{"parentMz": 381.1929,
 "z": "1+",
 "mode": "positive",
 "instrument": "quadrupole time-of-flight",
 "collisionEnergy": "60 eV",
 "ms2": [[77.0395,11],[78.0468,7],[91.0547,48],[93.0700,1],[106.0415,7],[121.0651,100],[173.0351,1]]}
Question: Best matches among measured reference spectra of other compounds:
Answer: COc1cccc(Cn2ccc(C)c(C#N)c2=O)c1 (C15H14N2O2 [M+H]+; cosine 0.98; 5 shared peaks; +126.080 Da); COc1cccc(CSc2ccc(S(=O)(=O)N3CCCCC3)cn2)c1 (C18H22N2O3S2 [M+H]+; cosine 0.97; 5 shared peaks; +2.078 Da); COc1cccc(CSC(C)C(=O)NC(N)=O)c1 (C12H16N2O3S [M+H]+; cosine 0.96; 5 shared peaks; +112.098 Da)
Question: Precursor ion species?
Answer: [M+H]+
Question: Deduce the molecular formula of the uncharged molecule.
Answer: C21H24N4O3
Question: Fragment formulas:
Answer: 121.0651 C8H9O+; 91.0547 C7H7+; 77.0395 C6H5+
Question: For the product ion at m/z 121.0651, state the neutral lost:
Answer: C13H16N4O2
Question: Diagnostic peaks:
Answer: 91.0547 = benzyl/tropylium; 77.0395 = phenyl
Question: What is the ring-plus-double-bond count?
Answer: 12
Question: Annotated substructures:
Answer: amide; methoxy; tertiary amine; benzene ring; pyridine
Question: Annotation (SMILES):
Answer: COc1cccc(CN(CCN(C)C)C(=O)c2cc(-c3cccnc3)on2)c1
